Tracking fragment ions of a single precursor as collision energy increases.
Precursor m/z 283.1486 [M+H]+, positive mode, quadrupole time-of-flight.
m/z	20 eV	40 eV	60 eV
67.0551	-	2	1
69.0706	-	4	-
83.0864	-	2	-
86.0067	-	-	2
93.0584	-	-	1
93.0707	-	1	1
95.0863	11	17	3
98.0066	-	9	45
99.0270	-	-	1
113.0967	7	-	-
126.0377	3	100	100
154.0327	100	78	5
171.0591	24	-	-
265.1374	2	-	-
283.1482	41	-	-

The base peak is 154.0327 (C7H8NOS+) when the collision energy is low and 126.0377 (C6H8NS+) when it is high.
Fragments	171.0591 C7H11N2OS+, 154.0327 C7H8NOS+, 126.0377 C6H8NS+, 98.0066 C4H4NS+, 95.0863 C7H11+
Formula	C14H22N2O2S
Smiles	CC1(C)CC(NC(=O)CCCc2nccs2)CCO1
Name	N-(2,2-dimethyloxan-4-yl)-4-(1,3-thiazol-2-yl)butanamide
